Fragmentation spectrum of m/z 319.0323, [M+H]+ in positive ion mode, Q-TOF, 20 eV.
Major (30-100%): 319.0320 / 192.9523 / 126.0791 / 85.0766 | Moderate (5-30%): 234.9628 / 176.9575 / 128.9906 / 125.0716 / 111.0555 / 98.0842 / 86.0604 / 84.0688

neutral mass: 318.0241
precursor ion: C12H13ClFN2O3S+
formula: C12H12ClFN2O3S
rdbe: 7
groups: benzene ring; aryl fluoride; aryl chloride
smiles: CCCc1noc(CS(=O)(=O)c2ccc(F)c(Cl)c2)n1
name: 5-[(3-chloro-4-fluorobenzenesulfonyl)methyl]-3-propyl-1,2,4-oxadiazole
